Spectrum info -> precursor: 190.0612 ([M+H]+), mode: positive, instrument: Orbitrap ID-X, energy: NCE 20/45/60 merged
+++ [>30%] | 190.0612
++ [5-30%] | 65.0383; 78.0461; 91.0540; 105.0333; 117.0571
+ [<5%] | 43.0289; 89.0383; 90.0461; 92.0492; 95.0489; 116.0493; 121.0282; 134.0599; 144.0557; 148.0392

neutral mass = 189.0538
precursor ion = C9H8N3O2+
fragments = 121.0282 C7H5O2+, 105.0333 C7H5O+, 95.0489 C6H7O+, 89.0383 C7H5+, 78.0461 C6H6+
diagnostic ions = 105.0333 = benzoyl
formula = C9H7N3O2
rdbe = 8
groups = carboxylic acid; benzene ring
smiles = O=C(O)c1cccc(-n2ccnn2)c1
name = 3-(1H-1,2,3-triazol-1-yl)benzoic acid
